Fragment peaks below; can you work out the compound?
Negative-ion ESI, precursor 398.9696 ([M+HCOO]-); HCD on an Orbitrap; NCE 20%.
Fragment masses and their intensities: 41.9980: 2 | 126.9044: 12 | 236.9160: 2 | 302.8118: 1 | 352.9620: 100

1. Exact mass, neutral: 353.9713
2. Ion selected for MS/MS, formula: C10H12IN2O7-
3. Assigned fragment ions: 126.9044 I-
4. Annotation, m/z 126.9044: I-
5. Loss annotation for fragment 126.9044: C10H12N2O7
6. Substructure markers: 126.9044 = iodide
7. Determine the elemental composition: C9H11IN2O5
8. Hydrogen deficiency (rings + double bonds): 5
9. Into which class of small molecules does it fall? Pyrimidine 2-deoxyribonucleosides
10. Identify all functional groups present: alcohol; pyrimidine
11. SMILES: O=c1[nH]c(=O)n(C2CC(O)C(CO)O2)cc1I
12. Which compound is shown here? idoxuridine
